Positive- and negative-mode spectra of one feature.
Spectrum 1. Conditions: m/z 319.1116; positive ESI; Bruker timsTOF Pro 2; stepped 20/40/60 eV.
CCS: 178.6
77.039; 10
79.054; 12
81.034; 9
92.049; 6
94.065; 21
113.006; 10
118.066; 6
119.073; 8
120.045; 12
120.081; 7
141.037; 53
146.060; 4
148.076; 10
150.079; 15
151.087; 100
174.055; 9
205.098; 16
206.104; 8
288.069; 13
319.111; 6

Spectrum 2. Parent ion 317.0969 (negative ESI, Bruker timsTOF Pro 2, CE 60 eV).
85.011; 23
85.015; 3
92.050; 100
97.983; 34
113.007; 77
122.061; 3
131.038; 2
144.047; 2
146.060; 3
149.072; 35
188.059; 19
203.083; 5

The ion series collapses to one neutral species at 318.1043 from 319.1116 as [M+H]+; 318.1042 from 317.0969 as [M-H]-.
Question: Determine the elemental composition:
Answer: C16H18N2O3S
Question: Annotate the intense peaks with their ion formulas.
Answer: from the [M-H]- precursor, 149.072 C8H9N2O-, 113.007 C5H5OS-, 97.983 C4H2OS-, 92.050 C6H6N-, 85.011 C4H5S-
Question: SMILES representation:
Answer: CNC(=O)c1cccc(NC(=O)C(C)Sc2ccoc2C)c1
Question: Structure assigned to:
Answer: N-methyl-3-{2-[(2-methylfuran-3-yl)sulfanyl]propanamido}benzamide
